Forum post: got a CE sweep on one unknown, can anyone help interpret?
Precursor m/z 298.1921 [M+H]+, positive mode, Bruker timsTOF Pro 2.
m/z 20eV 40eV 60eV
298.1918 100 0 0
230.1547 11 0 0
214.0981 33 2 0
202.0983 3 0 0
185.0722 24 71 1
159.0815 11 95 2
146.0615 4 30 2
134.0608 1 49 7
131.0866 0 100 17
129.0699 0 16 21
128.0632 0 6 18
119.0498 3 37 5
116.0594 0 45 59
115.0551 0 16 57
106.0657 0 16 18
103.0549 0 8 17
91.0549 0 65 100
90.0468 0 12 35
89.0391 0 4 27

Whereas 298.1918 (C18H24N3O+) is the most intense fragment under gentle conditions, 91.0549 (C7H7+) prevails under harsh ones.
FRAGMENTS	230.1547 C15H20NO+, 214.0981 C12H12N3O+, 185.0722 C11H9N2O+, 159.0815 C11H11O+, 146.0615 C9H8NO+, 134.0608 C8H8NO+, 119.0498 C8H7O+, 106.0657 C7H8N+
FORMULA	C18H23N3O
SMILES	CC1(C)C(NC(=O)c2cccc(Cn3ccnc3)c2)C1(C)C
